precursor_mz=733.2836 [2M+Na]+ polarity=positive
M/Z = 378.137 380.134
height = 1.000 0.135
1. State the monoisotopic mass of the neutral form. 355.1467
2. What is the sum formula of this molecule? C18H21N5OS
3. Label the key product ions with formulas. 378.137 C18H21N5NaOS+
4. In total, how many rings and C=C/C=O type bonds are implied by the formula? 11
5. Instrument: Bruker timsTOF Pro 2
6. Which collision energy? 20/40/60 eV combined
7. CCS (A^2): 254.7
